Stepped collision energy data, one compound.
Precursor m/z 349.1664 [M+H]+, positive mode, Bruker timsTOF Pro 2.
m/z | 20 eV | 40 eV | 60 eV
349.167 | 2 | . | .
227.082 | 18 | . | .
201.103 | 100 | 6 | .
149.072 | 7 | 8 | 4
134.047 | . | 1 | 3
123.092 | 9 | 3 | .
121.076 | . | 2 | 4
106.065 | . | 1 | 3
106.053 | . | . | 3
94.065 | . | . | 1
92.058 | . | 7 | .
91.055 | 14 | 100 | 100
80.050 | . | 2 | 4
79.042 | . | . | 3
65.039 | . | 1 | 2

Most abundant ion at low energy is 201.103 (C12H13N2O+); at high energy it is 91.055 (C7H7+).
- Exercise: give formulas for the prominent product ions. 227.082 C13H11N2O2+, 201.103 C12H13N2O+, 91.055 C7H7+
- Give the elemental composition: C20H20N4O2
- What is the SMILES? O=c1c(NC(=O)NC(C)c2ccncc2)cccn1Cc1ccccc1
- Give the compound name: 3-(1-benzyl-2-oxo-1,2-dihydropyridin-3-yl)-1-[1-(pyridin-4-yl)ethyl]urea
